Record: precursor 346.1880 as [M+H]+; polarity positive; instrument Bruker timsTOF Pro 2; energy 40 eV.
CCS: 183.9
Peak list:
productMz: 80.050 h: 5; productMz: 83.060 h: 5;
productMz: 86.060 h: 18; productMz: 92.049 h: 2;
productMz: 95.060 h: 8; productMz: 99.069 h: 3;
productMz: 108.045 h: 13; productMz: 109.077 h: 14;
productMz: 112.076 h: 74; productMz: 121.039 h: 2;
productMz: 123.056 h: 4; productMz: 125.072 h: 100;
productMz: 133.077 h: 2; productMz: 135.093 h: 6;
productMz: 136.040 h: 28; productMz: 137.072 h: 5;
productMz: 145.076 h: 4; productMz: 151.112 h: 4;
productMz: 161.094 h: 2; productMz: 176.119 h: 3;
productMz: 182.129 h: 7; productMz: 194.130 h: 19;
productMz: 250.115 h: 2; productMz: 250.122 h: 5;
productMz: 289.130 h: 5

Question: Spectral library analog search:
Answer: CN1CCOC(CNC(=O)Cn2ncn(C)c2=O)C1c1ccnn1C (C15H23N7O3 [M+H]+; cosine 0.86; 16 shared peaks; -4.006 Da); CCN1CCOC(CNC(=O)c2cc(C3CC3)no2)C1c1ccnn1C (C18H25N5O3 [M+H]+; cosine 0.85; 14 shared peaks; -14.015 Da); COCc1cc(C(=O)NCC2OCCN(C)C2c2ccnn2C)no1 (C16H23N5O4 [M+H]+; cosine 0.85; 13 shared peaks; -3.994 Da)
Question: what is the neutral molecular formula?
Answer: C17H23N5O3
Question: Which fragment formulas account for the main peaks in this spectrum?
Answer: 194.130 C10H16N3O+; 136.040 C7H6NO2+; 125.072 C6H9N2O+; 112.076 C6H10NO+; 109.077 C6H9N2+; 108.045 C6H6NO+; 95.060 C5H7N2+; 86.060 C4H8NO+
Question: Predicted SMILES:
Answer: CN1CCOC(CNC(=O)c2conc2C2CC2)C1c1ccnn1C
